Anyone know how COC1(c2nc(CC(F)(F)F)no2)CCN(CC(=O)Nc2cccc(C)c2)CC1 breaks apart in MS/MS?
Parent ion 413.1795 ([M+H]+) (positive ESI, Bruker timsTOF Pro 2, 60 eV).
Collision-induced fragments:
# MAJOR, above 30% of base peak
120.081, 137.033, 205.059
# MODERATE, 5-30%
80.050, 91.055, 94.066, 112.076, 157.058, 185.053, 246.086, 248.102, 278.112
CCS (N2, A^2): 204.0
